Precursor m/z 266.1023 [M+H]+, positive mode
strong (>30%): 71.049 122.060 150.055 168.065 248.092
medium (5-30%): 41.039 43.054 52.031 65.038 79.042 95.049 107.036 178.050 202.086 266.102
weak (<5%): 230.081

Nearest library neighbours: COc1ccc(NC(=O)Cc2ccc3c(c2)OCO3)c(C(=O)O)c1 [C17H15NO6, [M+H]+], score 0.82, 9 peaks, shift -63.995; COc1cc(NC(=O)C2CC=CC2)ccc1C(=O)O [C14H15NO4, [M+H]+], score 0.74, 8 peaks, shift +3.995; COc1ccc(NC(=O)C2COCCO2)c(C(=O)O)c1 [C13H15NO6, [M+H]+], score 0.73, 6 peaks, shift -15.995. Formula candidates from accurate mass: C13H15NO5 (0.0 ppm), C8H16ClN5O3 (+3.2 ppm), C8H15F4NO4 (+4.9 ppm); 8 CHNOPSFCl formulas within 5 ppm. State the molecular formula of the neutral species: C13H15NO5. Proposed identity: 5-methoxy-2-[(2S)-oxolane-2-amido]benzoic acid. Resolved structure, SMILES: COc1ccc(NC(=O)C2CCCO2)c(C(=O)O)c1. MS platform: Orbitrap ID-X, MSn scans merged into one pseudo-MS2. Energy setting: NCE 15/20/40/60 merged.
